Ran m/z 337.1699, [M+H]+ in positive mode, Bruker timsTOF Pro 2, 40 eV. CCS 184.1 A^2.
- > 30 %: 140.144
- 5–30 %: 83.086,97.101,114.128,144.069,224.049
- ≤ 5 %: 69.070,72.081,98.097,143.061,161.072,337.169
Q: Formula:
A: C16H24N4O2S
Q: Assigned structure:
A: CC1CC(C)CN(CCNc2ccc(S(N)(=O)=O)cc2C#N)C1
